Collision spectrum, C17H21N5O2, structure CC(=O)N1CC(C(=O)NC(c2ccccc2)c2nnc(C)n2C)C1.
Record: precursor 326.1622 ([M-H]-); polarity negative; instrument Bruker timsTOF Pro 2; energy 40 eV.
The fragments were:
284.1525:46[C15H18N5O-] 255.1257:10[C14H15N4O-] 237.1130:6[C14H13N4-] 213.1153:4[C12H13N4-] 212.0700:8[C13H10NO2-] 187.0993:9[C10H11N4-] 187.0859:5[C11H11N2O-] 185.0836:24[C10H9N4-] 171.0793:4 170.0609:61[C11H8NO-] 158.0609:100[C10H8NO-] 102.0344:5[C7H4N-] 98.0608:9[C5H8NO-] 96.0566:4[C4H6N3-] 82.0411:10[C3H4N3-]
Collision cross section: 185.0
